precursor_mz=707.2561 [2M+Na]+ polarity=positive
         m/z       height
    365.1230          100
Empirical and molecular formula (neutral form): C17H18N4O4
Which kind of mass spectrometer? Bruker timsTOF Pro 2
Collision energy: 20/40/60 eV combined
CCS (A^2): 247.1
